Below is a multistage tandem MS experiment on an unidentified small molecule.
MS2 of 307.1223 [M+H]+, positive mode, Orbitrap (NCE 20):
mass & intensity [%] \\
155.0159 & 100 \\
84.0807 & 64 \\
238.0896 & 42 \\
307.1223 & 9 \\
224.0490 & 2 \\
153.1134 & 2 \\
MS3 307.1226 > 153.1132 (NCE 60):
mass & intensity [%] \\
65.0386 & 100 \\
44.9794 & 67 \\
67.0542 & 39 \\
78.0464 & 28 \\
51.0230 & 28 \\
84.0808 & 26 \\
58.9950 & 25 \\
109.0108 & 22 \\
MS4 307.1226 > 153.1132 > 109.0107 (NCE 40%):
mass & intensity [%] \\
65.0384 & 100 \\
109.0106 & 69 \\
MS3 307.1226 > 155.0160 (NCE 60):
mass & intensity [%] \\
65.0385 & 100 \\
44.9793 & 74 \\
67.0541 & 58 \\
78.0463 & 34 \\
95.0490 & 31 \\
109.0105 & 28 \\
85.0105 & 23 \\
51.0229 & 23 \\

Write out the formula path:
C14H19N4O2S+ -(C7H6O2S)-> C7H13N4+
C14H19N4O2S+ -(C7H12N4)-> C7H7O2S+
1. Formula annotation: C14H18N4O2S
2. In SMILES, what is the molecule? Cc1sc(C(=O)O)cc1CN1CCCC(n2cncn2)C1
